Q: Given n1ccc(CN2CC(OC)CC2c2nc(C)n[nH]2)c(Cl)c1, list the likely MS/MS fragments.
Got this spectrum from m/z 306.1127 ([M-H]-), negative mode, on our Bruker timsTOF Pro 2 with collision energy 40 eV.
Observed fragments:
95.050:100[C6H7O-] 96.057:9[C4H6N3-] 108.056:10[C5H6N3-] 132.056:33[C7H6N3-] 134.072:48[C7H8N3-] 136.051:9[C6H6N3O-] 143.061:15[C9H7N2-] 147.067:21[C7H7N4-]
CCS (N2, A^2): 173.0
